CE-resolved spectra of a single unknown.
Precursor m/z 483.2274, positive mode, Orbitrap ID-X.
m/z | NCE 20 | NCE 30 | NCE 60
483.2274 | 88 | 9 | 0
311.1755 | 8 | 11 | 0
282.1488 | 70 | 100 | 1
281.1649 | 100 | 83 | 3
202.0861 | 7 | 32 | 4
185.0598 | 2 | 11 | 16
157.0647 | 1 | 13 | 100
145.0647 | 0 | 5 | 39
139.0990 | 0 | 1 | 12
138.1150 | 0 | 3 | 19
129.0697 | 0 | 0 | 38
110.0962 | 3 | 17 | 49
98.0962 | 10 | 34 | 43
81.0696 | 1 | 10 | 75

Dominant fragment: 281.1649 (C18H21N2O+) at low energy, 157.0647 (C11H9O+) at high energy.
Q: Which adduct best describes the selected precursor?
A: [M+H]+
Q: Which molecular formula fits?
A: C30H30N2O4
Q: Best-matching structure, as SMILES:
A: O=C(COc1ccc2ccccc2c1)NC1CCCCC1NC(=O)COc1ccc2ccccc2c1
